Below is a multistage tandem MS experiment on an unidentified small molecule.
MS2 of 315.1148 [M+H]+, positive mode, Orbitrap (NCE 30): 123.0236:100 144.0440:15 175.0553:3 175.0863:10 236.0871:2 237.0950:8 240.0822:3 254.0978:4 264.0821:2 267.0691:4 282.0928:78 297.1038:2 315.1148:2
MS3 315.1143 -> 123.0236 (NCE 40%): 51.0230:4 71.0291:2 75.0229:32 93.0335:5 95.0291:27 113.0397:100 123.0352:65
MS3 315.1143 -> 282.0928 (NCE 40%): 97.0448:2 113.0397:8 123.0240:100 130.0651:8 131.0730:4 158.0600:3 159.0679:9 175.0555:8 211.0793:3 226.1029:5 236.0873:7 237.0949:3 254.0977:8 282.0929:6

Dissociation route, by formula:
C17H16FN2O3+ -(C10H12N2O2)-> C7H4FO+
C17H16FN2O3+ -(H3NO)-> C17H13FNO2+
Which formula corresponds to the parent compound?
C17H15FN2O3
Structure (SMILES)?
Cn1cc(C=CC(=O)c2cccc(F)c2)cc1C=CC(=O)NO
